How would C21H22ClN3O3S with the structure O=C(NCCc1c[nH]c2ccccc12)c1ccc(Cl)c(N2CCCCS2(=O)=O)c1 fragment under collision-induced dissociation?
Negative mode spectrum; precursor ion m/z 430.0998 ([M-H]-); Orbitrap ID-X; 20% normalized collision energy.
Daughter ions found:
intense, above 30% of base peak: 63.962 [O2S-] 64.969 [HO2S-] 430.098 [C21H21ClN3O3S-]
moderate, 5-30%: 312.089 [C17H15ClN3O-] 318.077 362.067 366.137 [C21H21ClN3O-]
faint, below 5%: 364.120 [C21H19ClN3O-]
